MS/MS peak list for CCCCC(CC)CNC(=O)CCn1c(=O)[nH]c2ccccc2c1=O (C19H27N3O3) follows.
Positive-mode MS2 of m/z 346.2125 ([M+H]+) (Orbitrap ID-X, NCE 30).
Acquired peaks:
55.018 (7) = C3H3O+
71.085 (3) = C5H11+
130.159 (12) = C8H20N+
163.050 (57) = C8H7N2O2+
184.170 (2) = C11H22NO+
189.065 (3) = C10H9N2O2+
216.076 (2) = C11H10N3O2+
217.061 (100) = C11H9N2O3+
346.211 (2) = C19H28N3O3+
